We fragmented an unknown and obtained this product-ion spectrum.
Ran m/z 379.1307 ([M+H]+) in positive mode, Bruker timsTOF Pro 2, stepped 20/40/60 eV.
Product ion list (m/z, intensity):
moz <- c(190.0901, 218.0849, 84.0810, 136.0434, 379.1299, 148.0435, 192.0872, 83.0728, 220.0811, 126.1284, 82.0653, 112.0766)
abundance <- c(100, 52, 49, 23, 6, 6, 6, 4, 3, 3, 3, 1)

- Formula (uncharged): C16H21F3N2O3S
- Functional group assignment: amide; sulfonamide; benzene ring; piperidine; trifluoromethyl
- Deduced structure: CCCS(=O)(=O)N1CCCC(C(=O)Nc2cccc(C(F)(F)F)c2)C1
